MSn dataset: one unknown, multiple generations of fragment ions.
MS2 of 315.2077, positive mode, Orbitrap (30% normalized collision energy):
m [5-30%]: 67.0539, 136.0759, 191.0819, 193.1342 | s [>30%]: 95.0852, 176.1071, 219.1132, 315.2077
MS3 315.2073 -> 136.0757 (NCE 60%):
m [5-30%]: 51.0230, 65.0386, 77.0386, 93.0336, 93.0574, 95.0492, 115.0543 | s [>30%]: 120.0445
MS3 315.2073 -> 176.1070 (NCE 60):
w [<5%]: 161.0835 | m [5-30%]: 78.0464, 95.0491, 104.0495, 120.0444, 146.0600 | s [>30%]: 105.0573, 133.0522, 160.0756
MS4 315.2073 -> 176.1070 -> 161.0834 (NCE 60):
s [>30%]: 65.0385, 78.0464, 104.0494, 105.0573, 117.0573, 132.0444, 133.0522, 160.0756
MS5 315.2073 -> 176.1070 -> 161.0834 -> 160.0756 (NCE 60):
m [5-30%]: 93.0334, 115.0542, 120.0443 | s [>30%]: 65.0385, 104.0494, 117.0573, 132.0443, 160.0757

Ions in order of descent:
C19H27N2O2+ -(C11H17NO)-> C8H10NO+
C19H27N2O2+ -(C8H13NO)-> C11H14NO+ -(CH3)-> C10H11NO+ -(H)-> C10H10NO+
1. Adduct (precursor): [M+H]+
2. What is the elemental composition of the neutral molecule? C19H26N2O2
3. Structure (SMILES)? C1CN(c2ccccc2OC)CC1NC(=O)C(C1CC1)C1CC1
